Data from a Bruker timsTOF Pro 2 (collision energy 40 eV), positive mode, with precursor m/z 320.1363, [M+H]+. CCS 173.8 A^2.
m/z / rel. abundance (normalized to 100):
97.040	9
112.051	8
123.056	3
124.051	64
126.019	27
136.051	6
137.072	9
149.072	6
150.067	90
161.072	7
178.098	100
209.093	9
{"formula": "C14H17N5O4", "groups": "amide; methoxy; aniline nitrogen; piperidine", "smiles": "COc1cc(C(=O)NC2CCCN(c3ncc[nH]c3=O)C2)on1"}
